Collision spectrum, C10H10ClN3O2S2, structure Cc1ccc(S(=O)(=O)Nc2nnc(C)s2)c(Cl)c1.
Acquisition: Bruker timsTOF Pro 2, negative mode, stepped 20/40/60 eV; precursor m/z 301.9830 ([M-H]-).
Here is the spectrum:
103.969 113
113.005 47
128.038 24
129.046 42
165.023 93
188.978 90
228.985 999
301.984 452
CCS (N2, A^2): 163.8
